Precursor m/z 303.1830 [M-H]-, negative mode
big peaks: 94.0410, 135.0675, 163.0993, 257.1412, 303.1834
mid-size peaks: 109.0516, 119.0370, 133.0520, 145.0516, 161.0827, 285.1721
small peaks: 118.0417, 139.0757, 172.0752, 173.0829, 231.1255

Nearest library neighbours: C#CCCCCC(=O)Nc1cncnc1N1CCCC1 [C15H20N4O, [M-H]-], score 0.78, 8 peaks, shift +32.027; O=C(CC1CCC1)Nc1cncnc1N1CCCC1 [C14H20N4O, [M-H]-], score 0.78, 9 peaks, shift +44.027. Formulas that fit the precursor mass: C16H24N4O2 (+1.2 ppm), C14H29N2O3P (-4.3 ppm), C15H29ClN2O2 (-4.9 ppm), C14H23F3N4 (+9.2 ppm), C13H28N4O2S (-9.9 ppm); 13 CHNOPSFCl formulas within 10 ppm. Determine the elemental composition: C16H24N4O2. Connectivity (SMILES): O=C(CCC1CCCOC1)Nc1cncnc1N1CCCC1. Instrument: Bruker timsTOF Pro 2. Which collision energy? 40 eV. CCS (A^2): 179.5.
